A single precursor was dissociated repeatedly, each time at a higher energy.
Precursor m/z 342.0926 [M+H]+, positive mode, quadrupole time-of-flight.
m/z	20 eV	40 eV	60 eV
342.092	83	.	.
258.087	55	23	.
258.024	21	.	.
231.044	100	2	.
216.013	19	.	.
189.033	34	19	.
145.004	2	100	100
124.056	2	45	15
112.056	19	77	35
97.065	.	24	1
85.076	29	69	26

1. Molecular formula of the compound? C14H16FN3O4S
2. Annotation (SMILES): CCCc1noc(CS(=O)(=O)CC(=O)Nc2cccc(F)c2)n1
3. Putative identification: N-(3-fluorophenyl)-2-[(3-propyl-1,2,4-oxadiazol-5-yl)methanesulfonyl]acetamide
